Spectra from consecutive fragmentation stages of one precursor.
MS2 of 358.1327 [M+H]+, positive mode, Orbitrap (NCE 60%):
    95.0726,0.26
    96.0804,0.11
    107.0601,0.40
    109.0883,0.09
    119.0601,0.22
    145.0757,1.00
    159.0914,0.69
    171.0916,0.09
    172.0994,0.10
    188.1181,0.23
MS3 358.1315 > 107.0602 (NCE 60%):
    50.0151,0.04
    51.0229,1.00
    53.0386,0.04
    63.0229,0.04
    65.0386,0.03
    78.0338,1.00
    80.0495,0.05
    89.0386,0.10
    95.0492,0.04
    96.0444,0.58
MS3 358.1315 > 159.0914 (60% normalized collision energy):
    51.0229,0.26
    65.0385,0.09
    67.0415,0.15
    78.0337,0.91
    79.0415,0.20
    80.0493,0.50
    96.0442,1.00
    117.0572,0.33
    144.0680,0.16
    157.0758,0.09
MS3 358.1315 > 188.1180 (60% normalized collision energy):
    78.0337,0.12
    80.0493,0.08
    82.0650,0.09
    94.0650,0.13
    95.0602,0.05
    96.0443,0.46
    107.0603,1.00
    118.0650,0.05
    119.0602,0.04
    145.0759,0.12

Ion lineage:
C19H21ClN3O2+ -(C13H14ClNO2)-> C6H7N2+
C19H21ClN3O2+ -(C9H10ClNO2)-> C10H11N2+
C19H21ClN3O2+ -(C8H7ClO2)-> C11H14N3+
Write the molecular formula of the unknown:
C19H20ClN3O2
Translate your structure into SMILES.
O=C(COc1ccc(Cl)cc1)N1CCC2CN(c3ccccn3)CC21
